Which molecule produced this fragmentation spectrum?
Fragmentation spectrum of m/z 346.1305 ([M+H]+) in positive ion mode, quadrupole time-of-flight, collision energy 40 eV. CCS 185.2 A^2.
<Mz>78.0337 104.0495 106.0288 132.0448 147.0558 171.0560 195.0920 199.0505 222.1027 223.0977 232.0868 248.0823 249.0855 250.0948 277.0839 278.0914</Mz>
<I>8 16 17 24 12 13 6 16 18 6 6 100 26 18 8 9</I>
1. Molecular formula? C19H15N5O2
2. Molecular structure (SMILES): O=C(Nc1cccc(Cn2cccn2)c1)c1cc(-c2cccnc2)on1
